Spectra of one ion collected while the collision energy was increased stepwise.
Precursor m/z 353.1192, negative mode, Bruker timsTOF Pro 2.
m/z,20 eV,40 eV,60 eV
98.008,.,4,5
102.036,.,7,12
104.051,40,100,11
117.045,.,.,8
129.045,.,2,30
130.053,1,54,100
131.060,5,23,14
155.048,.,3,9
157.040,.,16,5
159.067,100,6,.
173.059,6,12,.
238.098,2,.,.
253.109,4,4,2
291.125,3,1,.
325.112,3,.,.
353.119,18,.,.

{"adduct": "[M-H]-", "fragments": "159.067 C8H7N4-; 104.051 C7H6N-; 102.036 C7H4N-", "formula": "C17H18N6OS", "smiles": "Cc1cnc(C(NC(=O)Cc2ccc(-n3cnnn3)cc2)C2CC2)s1"}
